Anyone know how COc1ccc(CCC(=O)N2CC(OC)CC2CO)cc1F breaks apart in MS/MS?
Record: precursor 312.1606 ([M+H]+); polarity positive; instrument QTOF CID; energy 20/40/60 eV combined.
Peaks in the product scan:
- s (over 30%): 132.103,139.056,312.161
- m (5 to 30%): 82.066,100.076,114.092,294.151
- w (up to 5%): 77.039,80.050,96.037,105.034,153.071
CCS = 164.7
